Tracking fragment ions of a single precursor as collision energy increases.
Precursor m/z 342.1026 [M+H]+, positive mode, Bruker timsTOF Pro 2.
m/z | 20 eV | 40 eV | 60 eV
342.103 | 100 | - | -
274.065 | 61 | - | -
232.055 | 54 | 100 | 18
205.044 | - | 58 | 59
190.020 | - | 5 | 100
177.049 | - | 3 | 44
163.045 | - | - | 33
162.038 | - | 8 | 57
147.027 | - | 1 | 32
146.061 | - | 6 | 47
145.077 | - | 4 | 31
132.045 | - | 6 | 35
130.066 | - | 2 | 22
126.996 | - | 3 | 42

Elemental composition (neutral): C16H15N5O2S
SMILES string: CC(=O)Nc1nc(C(=O)Nc2cccc(Cn3ccnc3)c2)cs1
